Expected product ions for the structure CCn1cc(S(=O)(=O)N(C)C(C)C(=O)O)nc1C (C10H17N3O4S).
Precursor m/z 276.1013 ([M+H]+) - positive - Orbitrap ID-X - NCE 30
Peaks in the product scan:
# +++ (> 30 %)
191.0484 / 230.0959 [C9H16N3O2S+]
# ++ (5–30 %)
56.0495 [C3H6N+] / 58.0651 [C3H8N+]
# + (≤ 5 %)
109.0760 [C6H9N2+] / 157.0428 [C6H9N2OS+] / 276.1012 [C10H18N3O4S+]
